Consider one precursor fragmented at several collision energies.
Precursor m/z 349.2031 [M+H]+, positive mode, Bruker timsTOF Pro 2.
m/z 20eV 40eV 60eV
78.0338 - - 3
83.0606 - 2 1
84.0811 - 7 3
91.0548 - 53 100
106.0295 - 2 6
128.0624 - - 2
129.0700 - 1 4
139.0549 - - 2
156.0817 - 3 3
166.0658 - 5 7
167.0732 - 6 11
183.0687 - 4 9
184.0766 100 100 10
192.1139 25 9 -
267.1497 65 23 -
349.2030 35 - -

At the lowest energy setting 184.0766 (C12H10NO+) is the base peak; at the highest, 91.0548 (C7H7+) is.
FORMULA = C21H24N4O
SMILES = Cc1cnn(CC2CCCN2C(=O)c2cccn2Cc2ccccc2)c1
